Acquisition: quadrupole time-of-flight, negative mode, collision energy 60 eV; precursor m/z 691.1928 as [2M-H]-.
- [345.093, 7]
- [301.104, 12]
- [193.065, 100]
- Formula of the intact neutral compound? C14H19FN2O5S
- Fragmentation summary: 193.065 C6H13N2O3S-
- Anyone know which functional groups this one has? carboxylic acid; tertiary amine; sulfonamide; benzene ring; morpholine; aryl fluoride
- Resolved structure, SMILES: Cc1c(F)cc(C(=O)O)cc1S(=O)(=O)NCC1CN(C)CCO1
